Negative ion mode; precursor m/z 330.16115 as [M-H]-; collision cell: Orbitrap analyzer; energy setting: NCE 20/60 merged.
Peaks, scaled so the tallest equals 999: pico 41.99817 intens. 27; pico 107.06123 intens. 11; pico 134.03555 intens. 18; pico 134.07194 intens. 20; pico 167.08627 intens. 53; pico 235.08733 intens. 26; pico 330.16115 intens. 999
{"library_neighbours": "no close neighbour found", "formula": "C21H21N3O", "fragments": "167.08627 C13H11-", "smiles": "Cn1nc2c(c1NC(=O)c1ccc(Cc3ccccc3)cc1)CCC2"}
